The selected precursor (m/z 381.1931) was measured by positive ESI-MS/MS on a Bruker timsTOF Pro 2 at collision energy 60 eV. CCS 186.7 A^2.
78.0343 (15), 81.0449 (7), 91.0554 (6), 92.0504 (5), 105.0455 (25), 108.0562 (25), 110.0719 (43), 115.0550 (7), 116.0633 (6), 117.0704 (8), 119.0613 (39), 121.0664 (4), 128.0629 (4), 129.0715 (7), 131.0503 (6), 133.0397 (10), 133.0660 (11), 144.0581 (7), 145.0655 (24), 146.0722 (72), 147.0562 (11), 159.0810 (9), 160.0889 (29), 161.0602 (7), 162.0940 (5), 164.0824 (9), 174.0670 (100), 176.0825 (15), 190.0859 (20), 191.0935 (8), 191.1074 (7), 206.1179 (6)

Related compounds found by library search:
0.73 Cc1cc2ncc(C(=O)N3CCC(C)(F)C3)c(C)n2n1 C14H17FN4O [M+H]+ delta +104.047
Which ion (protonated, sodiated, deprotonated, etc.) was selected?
[M+H]+
Formula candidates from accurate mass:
C15H29ClF4N2O2 (+1.2 ppm), C20H32Cl2F2 (+2.4 ppm), C21H24N4O3 (+2.6 ppm); 66 CHNOPSFCl formulas within 10 ppm
Which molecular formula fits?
C21H24N4O3
Major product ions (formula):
190.0859 C11H12NO2+; 174.0670 C9H8N3O+; 146.0722 C8H8N3+; 145.0655 C10H9O+; 78.0343 C5H4N+
SMILES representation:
COc1ccc(C2CCCN2C(=O)c2cnc3cc(C)nn3c2C)cc1OC
